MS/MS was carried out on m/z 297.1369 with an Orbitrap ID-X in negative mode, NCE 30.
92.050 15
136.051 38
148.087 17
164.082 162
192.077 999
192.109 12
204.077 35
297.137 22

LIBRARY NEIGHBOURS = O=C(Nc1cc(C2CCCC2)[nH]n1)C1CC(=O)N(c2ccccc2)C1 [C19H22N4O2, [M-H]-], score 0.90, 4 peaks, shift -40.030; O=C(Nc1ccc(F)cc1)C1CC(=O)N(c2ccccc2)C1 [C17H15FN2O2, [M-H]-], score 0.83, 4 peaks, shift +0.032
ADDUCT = [M-H]-
FORMULA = C16H18N4O2
FRAGMENTS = 204.077 C10H10N3O2-; 192.077 C9H10N3O2-; 164.082 C8H10N3O-; 136.051 C6H6N3O-
SMILES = Cc1n[nH]c(C)c1NC(=O)C1CC(=O)N(c2ccccc2)C1
